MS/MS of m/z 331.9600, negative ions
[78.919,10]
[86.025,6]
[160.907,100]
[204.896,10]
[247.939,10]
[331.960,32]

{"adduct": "[M-H]-", "neutral_mass": "332.9670", "formula": "C11H12BrNO4S", "precursor_ion": "C11H11BrNO4S-", "smiles": "O=C(O)CC1CN(C(=O)c2sccc2Br)CCO1", "instrument": "Bruker timsTOF Pro 2", "collision_energy": "20 eV", "ccs": "165.6"}
